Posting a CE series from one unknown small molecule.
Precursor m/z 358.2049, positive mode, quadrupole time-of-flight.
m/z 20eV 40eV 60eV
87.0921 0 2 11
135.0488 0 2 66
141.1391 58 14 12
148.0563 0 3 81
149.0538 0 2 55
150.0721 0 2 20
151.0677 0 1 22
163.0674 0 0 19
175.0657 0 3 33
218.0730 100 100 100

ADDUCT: [M+H]+
FORMULA: C19H24FN5O
SMILES: Cc1cc(NC(=O)N2CCN(CC3CC3)CC2)nn1-c1cccc(F)c1
